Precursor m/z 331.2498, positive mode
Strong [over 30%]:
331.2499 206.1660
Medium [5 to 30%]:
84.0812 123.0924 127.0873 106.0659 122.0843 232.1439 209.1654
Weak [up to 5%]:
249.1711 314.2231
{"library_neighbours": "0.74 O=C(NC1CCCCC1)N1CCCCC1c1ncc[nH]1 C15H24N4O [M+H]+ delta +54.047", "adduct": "[M+H]+", "formula": "C19H30N4O", "smiles": "CC(NC1CCN(C(=O)NC2CCCCC2)CC1)c1ccncc1", "instrument": "Bruker timsTOF Pro 2", "collision_energy": "20 eV", "ccs": "186.0"}
